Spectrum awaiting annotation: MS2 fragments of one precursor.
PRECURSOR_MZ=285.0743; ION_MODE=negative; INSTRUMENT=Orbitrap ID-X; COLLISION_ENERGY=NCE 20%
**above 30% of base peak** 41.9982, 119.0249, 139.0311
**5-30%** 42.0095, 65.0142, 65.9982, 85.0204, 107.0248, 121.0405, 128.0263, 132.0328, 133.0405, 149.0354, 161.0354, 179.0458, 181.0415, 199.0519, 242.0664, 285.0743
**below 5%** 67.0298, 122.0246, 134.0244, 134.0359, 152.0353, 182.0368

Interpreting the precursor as [M-H]- gives M = 285.0743 + 1.0073, i.e. 286.0816 Da.
Of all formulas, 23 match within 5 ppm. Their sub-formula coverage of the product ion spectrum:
C12H10N6O3 +0.5 ppm, 83%
C8H14F3N4O2P +3.2 ppm, 65%
C9H11FN6O4 -3.5 ppm, 99%
Discriminating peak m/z 85.0204: C9H11FN6O4 explains as C3H2FN2-; C12H10N6O3 has no candidate.
Fragment-based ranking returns C9H11FN6O4; error = -3.5 ppm, RDBE = 7.
My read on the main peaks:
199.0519 C8H8FN2O3-, loss of CH2N4O
181.0415 C8H6FN2O2-, loss of CH4N4O2
139.0311 C6H4FN2O-, loss of C3H6N4O3
128.0263 C4H3FN3O-, loss of C5H7N3O3
107.0248 C5H3N2O-, loss of C4H7FN4O3
42.0095 N3-, loss of C9H10FN3O4
41.9982 CNO-, loss of C8H10FN5O3; cyanate
Fragment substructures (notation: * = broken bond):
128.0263 *n1cc(F)c(N)nc1=O
Formula C9H11FN6O4 - structure [N-]=[N+]=NC1C(CO)OC(n2cc(F)c(N)nc2=O)C1O.
